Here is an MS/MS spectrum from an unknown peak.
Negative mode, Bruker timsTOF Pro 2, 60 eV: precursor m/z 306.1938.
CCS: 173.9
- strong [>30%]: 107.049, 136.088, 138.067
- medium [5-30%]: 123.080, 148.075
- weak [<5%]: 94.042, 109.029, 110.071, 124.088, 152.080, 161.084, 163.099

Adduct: [M-H]-
Formula: C15H25N5O2
Smiles: C1CCCN1C(=O)CN1CCOC(c2nc(CCC)n[nH]2)C1
